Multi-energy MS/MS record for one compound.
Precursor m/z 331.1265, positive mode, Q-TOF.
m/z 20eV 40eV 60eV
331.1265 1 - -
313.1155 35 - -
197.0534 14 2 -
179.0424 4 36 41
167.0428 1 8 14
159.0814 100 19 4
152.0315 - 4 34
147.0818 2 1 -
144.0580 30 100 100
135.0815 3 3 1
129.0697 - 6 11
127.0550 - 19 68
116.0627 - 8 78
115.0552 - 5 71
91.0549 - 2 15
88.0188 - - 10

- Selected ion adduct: [M+H]+
- Base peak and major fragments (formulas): 313.1155 C18H15F2N2O+; 197.0534 C9H7F2N2O+; 179.0424 C9H5F2N2+; 167.0428 C8H5F2N2+; 152.0315 C8H4F2N+; 129.0697 C10H9+
- What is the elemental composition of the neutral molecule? C18H16F2N2O2
- What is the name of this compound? 3,5-difluoro-4-[4-hydroxy-2-(3-methoxyphenyl)pyrrolidin-1-yl]benzonitrile
- What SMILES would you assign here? COc1cccc(C2CC(O)CN2c2c(F)cc(C#N)cc2F)c1
